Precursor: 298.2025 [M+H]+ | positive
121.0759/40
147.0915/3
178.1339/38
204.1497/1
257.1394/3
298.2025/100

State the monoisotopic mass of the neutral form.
297.1953
Which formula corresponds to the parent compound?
C17H23N5
Write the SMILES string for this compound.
CCc1cc(CC)nc(N2CCN(c3ccccn3)CC2)n1
Instrument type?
Orbitrap ID-X
CE:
NCE 20%
